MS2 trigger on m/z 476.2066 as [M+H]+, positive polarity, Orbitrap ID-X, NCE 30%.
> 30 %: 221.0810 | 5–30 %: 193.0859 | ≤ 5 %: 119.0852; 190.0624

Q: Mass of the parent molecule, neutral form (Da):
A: 475.1995
Q: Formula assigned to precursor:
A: C28H30NO6+
Q: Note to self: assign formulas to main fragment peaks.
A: 221.0810 C12H13O4+; 193.0859 C11H13O3+; 190.0624 C11H10O3+
Q: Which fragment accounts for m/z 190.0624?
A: C11H10O3+
Q: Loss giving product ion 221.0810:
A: C16H17NO2
Q: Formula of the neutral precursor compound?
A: C28H29NO6
Q: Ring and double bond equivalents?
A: 15
Q: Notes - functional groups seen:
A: amide; methoxy; benzene ring
Q: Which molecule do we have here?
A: STAT3-IN-1
Q: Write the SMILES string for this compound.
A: COc1cc(C=Cc2ccc(NC(=O)C=Cc3cc(OC)c(OC)c(OC)c3)cc2)cc(OC)c1
